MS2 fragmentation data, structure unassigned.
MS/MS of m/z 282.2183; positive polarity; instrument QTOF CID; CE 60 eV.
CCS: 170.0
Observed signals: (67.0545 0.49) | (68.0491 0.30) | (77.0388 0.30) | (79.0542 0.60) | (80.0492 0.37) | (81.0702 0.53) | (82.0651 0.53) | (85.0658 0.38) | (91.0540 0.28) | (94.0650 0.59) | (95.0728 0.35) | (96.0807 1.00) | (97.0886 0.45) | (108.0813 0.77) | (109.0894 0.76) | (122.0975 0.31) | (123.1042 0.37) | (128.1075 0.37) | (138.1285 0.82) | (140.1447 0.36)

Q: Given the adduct [M+H]+, what is the neutral mass? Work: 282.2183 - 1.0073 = 281.2110 Da.
Considering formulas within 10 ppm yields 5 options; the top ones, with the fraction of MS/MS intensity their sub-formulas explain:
C8H27N9S 0.0 ppm, 8%
C12H28FN3O3 -1.6 ppm, 0%
C15H27N3O2 +2.5 ppm, 100%
C10H28ClN7 +5.5 ppm, 0%
C8H24FN9O +8.0 ppm, 27%
The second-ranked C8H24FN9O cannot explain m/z 138.1285, whereas C15H27N3O2 assigns it as C9H16N+.
The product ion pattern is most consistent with C15H27N3O2 (mass error +2.5 ppm, RDBE 4).
Fragment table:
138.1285 C9H16N+, loss of C6H12N2O2
109.0894 C7H11N+, loss of C8H17N2O2
108.0813 C7H10N+, loss of C8H18N2O2
96.0807 C6H10N+, loss of C9H18N2O2
94.0650 C6H8N+, loss of C9H20N2O2
82.0651 C5H8N+, loss of C10H20N2O2
79.0542 C6H7+, loss of C9H21N3O2
So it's CCCc1noc(CN2CCCC2(CCC)COC)n1, which fits C15H27N3O2.
